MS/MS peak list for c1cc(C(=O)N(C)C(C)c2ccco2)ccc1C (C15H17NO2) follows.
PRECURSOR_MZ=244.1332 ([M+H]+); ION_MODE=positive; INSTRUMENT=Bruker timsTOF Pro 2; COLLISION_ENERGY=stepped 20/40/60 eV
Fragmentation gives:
65.0387 8
67.0544 10
91.0548 37
93.0702 5
95.0496 100
119.0493 50
132.0811 2
150.0917 44
244.1342 9
